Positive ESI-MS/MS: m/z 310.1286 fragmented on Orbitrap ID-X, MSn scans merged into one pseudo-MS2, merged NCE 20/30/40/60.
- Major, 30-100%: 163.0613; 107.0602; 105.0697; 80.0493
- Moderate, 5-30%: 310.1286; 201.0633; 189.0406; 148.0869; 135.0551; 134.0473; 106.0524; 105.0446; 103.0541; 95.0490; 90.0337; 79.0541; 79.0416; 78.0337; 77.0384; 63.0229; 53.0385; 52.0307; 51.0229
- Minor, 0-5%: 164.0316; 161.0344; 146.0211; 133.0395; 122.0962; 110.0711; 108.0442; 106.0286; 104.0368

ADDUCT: [M+H]+
NEUTRAL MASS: 309.1226
CANDIDATE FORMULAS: C15H19NO6 (+0.3 ppm), C10H20ClN5O4 (+3.0 ppm), C16H15N5O2 (-4.0 ppm), C10H19F4NO5 (+4.5 ppm), C8H17ClFN9O (-5.0 ppm); 16 CHNOPSFCl formulas within 5 ppm
FORMULA: C16H15N5O2
FRAGMENTS: 201.0633 C9H7N5O+; 189.0406 C8H5N4O2+; 163.0613 C7H7N4O+; 105.0697 C8H9+; 77.0384 C6H5+
DIAGNOSTIC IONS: 77.0384 = phenyl
SMILES: O=C(NCCc1ccccc1)Nc1ccc2[nH]nnc(=O)c2c1
